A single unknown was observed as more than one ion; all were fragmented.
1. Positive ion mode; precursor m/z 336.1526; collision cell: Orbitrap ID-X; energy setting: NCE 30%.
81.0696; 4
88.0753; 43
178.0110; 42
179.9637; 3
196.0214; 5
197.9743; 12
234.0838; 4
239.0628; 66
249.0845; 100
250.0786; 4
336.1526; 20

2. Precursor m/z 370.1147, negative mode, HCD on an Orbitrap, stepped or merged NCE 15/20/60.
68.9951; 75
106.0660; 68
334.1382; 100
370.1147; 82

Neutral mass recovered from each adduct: 335.1453 from 336.1526 as [M+H]+, 335.1453 from 370.1147 as [M+Cl]-.
Anyone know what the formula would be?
C14H20F3N3O3
Base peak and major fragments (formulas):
from the [M+H]+ precursor, 250.0786 C12H10F2N3O+; 249.0845 C10H12F3N2O2+; 239.0628 C11H9F2N2O2+; 178.0110 C6H3F3NO2+; 88.0753 C4H10NO+
Proposed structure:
Cc1noc(C(F)(F)F)c1C(=O)NCC(C)(C)N1CCOCC1
